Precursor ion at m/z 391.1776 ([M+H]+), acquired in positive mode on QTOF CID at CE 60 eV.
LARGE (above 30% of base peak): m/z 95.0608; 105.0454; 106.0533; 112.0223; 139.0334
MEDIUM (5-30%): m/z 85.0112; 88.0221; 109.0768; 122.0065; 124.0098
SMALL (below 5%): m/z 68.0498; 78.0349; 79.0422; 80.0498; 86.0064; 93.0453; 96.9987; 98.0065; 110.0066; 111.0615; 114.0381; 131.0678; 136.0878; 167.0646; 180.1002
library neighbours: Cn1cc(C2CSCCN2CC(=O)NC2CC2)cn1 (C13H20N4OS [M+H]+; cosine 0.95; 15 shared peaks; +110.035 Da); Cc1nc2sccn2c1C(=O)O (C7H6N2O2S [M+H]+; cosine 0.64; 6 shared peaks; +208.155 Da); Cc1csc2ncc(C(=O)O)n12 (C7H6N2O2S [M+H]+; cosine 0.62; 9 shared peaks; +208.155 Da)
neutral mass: 390.1701
candidate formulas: C17H25F3N4OS (+0.5 ppm), C12H20F6N8 (-3.0 ppm), C19H24ClFN6 (-8.1 ppm); 110 CHNOPSFCl formulas within 10 ppm
formula: C17H25F3N4OS
fragments: 180.1002 C8H13F3N+; 95.0608 C5H7N2+; 88.0221 C3H6NS+
smiles: C1(c2cnn(C)c2)CSCCN1CC(=O)NC1CCC(C(F)(F)F)CC1
